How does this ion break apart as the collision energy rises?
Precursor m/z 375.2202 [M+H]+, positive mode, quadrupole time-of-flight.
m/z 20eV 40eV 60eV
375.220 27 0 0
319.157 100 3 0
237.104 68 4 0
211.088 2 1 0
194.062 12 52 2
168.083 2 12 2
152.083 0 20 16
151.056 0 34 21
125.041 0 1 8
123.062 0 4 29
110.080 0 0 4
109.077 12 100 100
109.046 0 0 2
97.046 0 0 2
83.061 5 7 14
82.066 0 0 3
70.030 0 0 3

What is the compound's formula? C20H27FN4O2
Write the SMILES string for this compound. Cc1nn(C(C)(C)C)cc1C(C)NC(=O)N1CCOc2cccc(F)c2C1
